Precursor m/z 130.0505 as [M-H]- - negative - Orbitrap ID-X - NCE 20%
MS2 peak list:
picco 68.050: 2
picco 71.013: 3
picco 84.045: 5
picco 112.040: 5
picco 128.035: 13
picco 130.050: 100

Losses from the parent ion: H2O (water) to 112.040, CH2O2 (formic acid (or H2O + CO)) to 84.045. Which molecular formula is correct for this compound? C5H9NO3. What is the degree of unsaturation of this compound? 2. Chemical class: Amino acids, peptides, and analogues. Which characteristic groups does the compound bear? carboxylic acid, alcohol, secondary amine, pyrrolidine. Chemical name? L-Hydroxyproline. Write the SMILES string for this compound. O=C(O)C1CC(O)CN1. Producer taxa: Vicia faba, Caenorhabditis elegans and 1 more.
